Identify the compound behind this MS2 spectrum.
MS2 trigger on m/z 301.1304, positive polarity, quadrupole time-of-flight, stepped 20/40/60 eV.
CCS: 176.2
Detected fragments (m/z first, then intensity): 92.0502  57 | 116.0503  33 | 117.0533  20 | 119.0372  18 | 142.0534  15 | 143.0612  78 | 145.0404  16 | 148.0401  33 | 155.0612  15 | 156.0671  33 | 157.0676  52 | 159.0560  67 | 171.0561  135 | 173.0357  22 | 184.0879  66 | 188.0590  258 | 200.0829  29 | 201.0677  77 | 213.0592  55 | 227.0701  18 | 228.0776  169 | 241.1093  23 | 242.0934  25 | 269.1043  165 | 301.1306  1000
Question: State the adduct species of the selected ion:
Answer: [M+H]+
Question: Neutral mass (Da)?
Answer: 300.1222
Question: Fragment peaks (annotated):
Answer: 269.1043 C14H13N4O2+; 148.0401 C8H6NO2+; 92.0502 C6H6N+
Question: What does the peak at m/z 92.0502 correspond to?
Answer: C6H6N+
Question: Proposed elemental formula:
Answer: C15H16N4O3
Question: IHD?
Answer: 10
Question: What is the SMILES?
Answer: COCc1nc(C)cc(Nc2ccc3c(c2)oc(=O)n3C)n1
